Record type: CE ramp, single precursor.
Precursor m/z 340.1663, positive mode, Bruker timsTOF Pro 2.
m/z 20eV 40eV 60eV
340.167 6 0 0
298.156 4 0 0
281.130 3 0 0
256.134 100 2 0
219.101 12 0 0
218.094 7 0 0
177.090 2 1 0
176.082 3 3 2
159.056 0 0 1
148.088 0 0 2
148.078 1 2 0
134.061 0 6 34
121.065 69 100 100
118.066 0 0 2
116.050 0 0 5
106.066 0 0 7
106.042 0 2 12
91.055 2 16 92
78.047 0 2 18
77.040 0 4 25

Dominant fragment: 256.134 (C16H18NO2+) at low energy, 121.065 (C8H9O+) at high energy.
Q: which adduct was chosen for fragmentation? [M+H]+. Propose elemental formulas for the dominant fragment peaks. 256.134 C16H18NO2+, 134.061 C8H8NO+, 121.065 C8H9O+, 91.055 C7H7+, 78.047 C6H6+, 77.040 C6H5+. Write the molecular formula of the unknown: C19H21N3O3. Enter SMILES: COc1cccc(COc2cccc(NCc3noc(C)n3)c2C)c1. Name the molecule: 3-[(3-methoxyphenyl)methoxy]-2-methyl-N-[(5-methyl-1,2,4-oxadiazol-3-yl)methyl]aniline.
